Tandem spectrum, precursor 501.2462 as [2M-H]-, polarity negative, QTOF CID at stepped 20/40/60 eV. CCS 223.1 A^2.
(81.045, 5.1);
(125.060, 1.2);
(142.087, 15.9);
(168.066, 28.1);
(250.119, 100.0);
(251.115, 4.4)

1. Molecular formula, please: C12H17N3O3
2. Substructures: carboxylic acid, amide, pyrazole
3. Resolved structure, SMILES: Cc1[nH]ncc1C(=O)NC1CCC(C(=O)O)CC1
